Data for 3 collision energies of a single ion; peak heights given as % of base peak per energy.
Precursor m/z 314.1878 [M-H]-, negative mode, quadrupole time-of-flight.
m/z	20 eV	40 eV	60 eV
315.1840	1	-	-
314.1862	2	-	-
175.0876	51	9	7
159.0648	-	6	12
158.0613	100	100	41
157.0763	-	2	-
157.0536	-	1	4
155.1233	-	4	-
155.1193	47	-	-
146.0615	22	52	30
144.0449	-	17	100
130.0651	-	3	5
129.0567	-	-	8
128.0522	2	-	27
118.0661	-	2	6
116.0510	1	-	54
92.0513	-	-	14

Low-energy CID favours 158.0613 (C10H8NO-), whereas high-energy CID favours 144.0449 (C9H6NO-).
Formula	C18H25N3O2
Smiles	CCCC1(CNC(=O)NCC2CC(=O)Nc3ccccc32)CC1
Name	1-[(2-oxo-1,2,3,4-tetrahydroquinolin-4-yl)methyl]-3-[(1-propylcyclopropyl)methyl]urea
